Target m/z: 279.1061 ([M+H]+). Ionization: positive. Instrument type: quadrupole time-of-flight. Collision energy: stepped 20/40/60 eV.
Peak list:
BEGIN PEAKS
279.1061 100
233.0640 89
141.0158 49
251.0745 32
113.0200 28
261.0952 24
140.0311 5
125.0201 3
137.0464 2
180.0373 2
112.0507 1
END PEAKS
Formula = C13H12F2N4O
Smiles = c1(F)ccc(F)c(C(=O)Nc2n[nH]c(C3CCC3)n2)c1
